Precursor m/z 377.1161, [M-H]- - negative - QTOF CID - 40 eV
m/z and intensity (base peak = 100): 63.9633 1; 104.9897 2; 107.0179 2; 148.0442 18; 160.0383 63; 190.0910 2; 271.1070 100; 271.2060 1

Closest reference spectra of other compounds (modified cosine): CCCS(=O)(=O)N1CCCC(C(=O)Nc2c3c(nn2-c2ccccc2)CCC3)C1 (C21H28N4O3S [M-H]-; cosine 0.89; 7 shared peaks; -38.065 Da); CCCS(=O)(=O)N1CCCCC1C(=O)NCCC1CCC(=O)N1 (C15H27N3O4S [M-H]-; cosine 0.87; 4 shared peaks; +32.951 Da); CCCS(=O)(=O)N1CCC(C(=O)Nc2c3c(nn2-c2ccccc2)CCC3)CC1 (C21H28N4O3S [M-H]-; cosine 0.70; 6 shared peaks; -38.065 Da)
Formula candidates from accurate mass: C13H22F4N2O4S (-0.7 ppm), C16H21F3N2O3S (+2.3 ppm), C18H20ClFN4O2 (-6.6 ppm); 135 CHNOPSFCl formulas within 10 ppm
What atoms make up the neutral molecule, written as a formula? C16H21F3N2O3S
Does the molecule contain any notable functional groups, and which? amide, sulfonamide, benzene ring, piperidine, trifluoromethyl
Elucidated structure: CCCS(=O)(=O)N1CCCC(C(=O)Nc2cccc(C(F)(F)F)c2)C1
